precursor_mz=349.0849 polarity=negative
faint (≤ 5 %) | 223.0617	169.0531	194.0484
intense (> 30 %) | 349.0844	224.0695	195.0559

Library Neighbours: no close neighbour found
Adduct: [M-H]-
Formula: C19H15ClN4O
Precursor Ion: C19H14ClN4O-
Smiles: Nc1n[nH]c2cc(-c3ccc(=O)n(Cc4cccc(Cl)c4)c3)ccc12
Instrument: Orbitrap ID-X
Collision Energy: merged NCE 20/30/45/60
